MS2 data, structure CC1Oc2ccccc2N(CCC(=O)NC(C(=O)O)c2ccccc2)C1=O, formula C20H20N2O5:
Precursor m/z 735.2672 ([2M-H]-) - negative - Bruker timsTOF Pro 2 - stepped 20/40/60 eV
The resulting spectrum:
```
* 367.130|55% <C20H19N2O5->
* 323.141|65% <C19H19N2O3->
* 305.129|2% <C19H17N2O2->
* 216.067|10% <C12H10NO3->
* 214.088|4% <C13H12NO2->
* 162.056|100% <C9H8NO2->
* 108.046|5% <C6H6NO->
```
